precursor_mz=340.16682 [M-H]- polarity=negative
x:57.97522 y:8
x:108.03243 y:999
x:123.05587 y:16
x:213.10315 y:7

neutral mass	341.1739
candidate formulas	C19H23N3O3 (+0.5 ppm), C14H24ClN7O (+3.0 ppm), C14H32ClN3S2 (+4.3 ppm), C12H20FN9O2 (+5.0 ppm); 22 CHNOPSFCl formulas within 5 ppm
formula	C19H23N3O3
precursor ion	C19H22N3O3-
fragments	108.03243 C5H4N2O-
smiles	COc1ccc(NC(=O)NC(CC2CCOC2)c2ccccc2)cn1
instrument	Orbitrap ID-X
collision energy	60% (normalized)
